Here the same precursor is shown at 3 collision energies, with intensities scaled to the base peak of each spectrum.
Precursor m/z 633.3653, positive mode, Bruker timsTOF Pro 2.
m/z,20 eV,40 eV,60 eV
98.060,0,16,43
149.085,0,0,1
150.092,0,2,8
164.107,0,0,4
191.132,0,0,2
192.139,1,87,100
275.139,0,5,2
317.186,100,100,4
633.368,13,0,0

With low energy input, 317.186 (C18H25N2O3+) is the prominent product ion; with high energy input, 192.139 (C12H18NO+) is.
adduct: [2M+H]+
formula: C18H24N2O3
smiles: CC(C)Oc1ccc2c(c1)CCCN2C(=O)C1CCCC(=O)N1
